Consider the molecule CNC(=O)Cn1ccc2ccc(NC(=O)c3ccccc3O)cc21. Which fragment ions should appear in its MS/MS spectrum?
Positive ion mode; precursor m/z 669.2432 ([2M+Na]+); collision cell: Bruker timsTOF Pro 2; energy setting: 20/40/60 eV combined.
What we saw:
Low abundance at m/z 294.114 204.113.
Less abundant at m/z 226.095.
Abundant at m/z 346.117.
